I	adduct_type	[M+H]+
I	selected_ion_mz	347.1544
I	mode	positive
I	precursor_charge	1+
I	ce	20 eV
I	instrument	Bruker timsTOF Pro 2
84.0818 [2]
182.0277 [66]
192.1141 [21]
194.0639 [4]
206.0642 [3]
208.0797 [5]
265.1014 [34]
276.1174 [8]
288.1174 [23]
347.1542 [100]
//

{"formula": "C17H22N4O2S", "smiles": "CC(=O)NCc1ccc(C(=O)N2CCCC(n3cc(C)cn3)C2)s1"}
